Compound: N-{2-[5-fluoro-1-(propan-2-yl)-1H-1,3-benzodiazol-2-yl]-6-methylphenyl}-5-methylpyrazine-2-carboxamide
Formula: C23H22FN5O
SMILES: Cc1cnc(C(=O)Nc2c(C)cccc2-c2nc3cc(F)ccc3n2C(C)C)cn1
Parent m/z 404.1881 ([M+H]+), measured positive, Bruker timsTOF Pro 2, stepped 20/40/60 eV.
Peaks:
mz: [93.045, 95.061, 121.040, 210.060, 224.075, 225.082, 268.089, 344.132, 362.142, 404.190]
h: [14, 2, 3, 2, 6, 3, 25, 78, 22, 100]
assignment: ["C5H5N2+", null, "C6H5N2O+", null, "C14H9FN2+", "C14H10FN2+", "C15H11FN3O+", "C20H15FN5+", "C20H17FN5O+", "C23H23FN5O+"]
Ion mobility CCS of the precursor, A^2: 196.4
